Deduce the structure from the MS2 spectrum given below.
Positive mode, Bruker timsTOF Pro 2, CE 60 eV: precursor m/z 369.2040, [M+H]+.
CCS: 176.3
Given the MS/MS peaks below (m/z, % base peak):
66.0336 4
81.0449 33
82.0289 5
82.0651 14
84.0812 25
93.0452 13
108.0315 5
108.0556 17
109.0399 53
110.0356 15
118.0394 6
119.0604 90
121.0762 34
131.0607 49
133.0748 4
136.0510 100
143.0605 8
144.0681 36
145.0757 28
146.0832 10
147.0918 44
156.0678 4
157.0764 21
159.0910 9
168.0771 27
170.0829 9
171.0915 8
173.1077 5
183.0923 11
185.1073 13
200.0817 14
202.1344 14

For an [M+H]+ ion, the uncharged species has mass 369.2040 - 1.0073 = 368.1967 Da.
Mass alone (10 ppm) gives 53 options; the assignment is C19H24N6O2, error +1.8 ppm, RDBE 11.
Major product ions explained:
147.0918 C9H11N2+, loss of C10H14N4O2
136.0510 C6H6N3O+, loss of C13H19N3O
131.0607 C8H7N2+, loss of C11H18N4O2
119.0604 C7H7N2+, loss of C12H18N4O2
109.0399 C5H5N2O+, loss of C14H20N4O
For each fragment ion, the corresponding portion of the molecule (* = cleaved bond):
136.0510 *CCn1cc(NC(*)=O)cn1
131.0607 *C(*)c1c[nH]c2ncccc12
119.0604 *c1c[nH]c2ncccc12
109.0399 *OCCn1cc(*)cn1
The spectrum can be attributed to N-[1-(2-methoxyethyl)-1H-pyrazol-4-yl]-4-{1H-pyrrolo[2,3-b]pyridin-3-yl}piperidine-1-carboxamide, C19H24N6O2, COCCn1cc(NC(=O)N2CCC(c3c[nH]c4ncccc34)CC2)cn1.
